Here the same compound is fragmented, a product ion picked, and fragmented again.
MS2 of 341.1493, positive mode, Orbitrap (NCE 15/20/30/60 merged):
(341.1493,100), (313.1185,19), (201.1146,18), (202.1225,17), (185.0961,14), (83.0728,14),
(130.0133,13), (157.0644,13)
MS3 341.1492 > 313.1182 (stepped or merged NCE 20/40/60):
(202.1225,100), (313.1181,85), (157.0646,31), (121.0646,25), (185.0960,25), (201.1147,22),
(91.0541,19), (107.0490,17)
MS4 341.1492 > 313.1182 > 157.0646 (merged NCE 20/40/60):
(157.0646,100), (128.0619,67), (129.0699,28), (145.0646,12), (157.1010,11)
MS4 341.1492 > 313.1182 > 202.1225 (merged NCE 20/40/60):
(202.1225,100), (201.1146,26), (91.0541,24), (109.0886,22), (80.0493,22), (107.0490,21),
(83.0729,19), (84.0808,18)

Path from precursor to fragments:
C19H21N2O4+ -(C2H4)-> C17H17N2O4+ -(C6H8N2O3)-> C11H9O+
C19H21N2O4+ -(C2H4)-> C17H17N2O4+ -(C4HNO3)-> C13H16NO+
What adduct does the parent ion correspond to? [M+H]+. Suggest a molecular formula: C19H20N2O4. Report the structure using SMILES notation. C12(C=Cc3ccccc3O1)CCCN(C(=O)c1coc(OCC)n1)C2.
